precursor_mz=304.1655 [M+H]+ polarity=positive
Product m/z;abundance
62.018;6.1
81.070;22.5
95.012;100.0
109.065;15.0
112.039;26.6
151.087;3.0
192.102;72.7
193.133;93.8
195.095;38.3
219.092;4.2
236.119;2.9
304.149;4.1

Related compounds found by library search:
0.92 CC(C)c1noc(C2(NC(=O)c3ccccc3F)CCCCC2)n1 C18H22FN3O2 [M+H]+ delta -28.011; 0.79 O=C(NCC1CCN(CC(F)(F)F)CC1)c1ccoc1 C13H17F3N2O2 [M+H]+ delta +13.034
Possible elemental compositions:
C16H21N3O3 (-0.2 ppm), C13H25ClF3NO (+1.8 ppm), C13H22FN3O4 (-4.0 ppm), C11H21F4N3O2 (+4.1 ppm), C9H18FN9O2 (+4.9 ppm); 12 CHNOPSFCl formulas within 5 ppm
Formula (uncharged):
C16H21N3O3
Proposed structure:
CC(C)c1noc(C2(NC(=O)c3ccoc3)CCCCC2)n1
Identify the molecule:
N-{1-[3-(PROPAN-2-YL)-1,2,4-OXADIAZOL-5-YL]CYCLOHEXYL}FURAN-3-CARBOXAMIDE
Instrument:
Orbitrap ID-X
Energy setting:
NCE 30
